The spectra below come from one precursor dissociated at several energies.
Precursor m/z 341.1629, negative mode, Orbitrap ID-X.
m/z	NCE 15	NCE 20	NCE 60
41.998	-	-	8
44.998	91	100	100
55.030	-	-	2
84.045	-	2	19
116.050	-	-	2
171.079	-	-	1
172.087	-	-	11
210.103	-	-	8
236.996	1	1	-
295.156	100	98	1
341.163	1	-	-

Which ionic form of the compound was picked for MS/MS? [M+HCOO]-. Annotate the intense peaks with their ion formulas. 295.156 C17H19N4O-, 172.087 C10H10N3-, 84.045 C4H6NO-. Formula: C17H20N4O. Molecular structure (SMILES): O=C(NC1CCc2nnc(Cc3ccccc3)n2C1)C1CC1.
